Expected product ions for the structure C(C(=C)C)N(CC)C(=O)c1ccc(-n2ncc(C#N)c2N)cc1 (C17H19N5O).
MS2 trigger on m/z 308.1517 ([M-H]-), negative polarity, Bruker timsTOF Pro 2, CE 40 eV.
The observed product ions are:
64.0063 (3)[C3N2-] 90.0095 (100)[C4N3-] 116.0376 (9) 144.0330 (2) 172.0525 (3) 182.0598 (25) 238.0734 (7)[C12H8N5O-] 242.1301 (7) 252.0890 (3)[C13H10N5O-] 308.1514 (4)[C17H18N5O-]
